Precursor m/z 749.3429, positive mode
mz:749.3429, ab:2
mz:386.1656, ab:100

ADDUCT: [2M+Na]+
NEUTRAL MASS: 363.1758
FORMULA: C19H23F2N3O2
INSTRUMENT: Bruker timsTOF Pro 2
COLLISION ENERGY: 20 eV
CCS: 276.4
